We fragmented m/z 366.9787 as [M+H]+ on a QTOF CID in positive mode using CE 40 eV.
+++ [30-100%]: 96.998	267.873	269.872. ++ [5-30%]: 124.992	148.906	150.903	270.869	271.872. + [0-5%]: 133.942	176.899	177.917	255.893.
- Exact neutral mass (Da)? 365.9707
- Assigned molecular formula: C11H15BrN2O3S2
- Precursor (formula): C11H16BrN2O3S2+
- Canonical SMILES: C=C(C)CN(CC)C(=O)c1cc(S(N)(=O)=O)c(Br)s1
